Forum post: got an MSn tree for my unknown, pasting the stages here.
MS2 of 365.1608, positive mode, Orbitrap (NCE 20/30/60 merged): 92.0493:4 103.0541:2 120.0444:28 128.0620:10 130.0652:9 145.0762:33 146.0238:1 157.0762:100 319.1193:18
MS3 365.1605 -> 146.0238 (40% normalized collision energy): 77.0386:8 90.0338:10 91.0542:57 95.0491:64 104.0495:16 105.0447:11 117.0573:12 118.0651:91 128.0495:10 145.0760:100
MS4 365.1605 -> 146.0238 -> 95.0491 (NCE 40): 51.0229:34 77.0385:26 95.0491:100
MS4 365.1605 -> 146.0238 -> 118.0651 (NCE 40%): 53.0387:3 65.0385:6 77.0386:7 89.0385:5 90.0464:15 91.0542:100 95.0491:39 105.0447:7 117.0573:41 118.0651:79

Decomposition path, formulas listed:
C20H21N4O3+ -(C12H17N3O)-> C8H4NO2+
1. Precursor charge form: [M+H]+
2. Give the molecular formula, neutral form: C20H20N4O3
3. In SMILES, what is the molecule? CCOC(=O)c1ccc(NC(=O)NCc2ccc(-n3cccn3)cc2)cc1
